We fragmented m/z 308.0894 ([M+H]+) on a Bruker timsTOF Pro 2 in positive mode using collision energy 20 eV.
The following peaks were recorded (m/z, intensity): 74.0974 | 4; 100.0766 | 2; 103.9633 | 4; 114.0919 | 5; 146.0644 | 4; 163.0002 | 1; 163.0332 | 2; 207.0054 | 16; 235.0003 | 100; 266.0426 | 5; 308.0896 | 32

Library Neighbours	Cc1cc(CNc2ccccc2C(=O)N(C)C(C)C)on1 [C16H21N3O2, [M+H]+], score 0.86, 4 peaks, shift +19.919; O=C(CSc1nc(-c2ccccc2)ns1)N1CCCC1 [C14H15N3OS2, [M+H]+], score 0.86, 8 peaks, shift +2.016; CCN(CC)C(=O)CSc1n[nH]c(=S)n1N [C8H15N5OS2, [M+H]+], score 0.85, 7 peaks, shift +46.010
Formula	C14H17N3OS2
Fragments	266.0426 C11H12N3OS2+, 235.0003 C10H7N2OS2+, 207.0054 C9H7N2S2+
Smiles	c1(-c2ccccc2)nsc(SCC(=O)N(C)C(C)C)n1
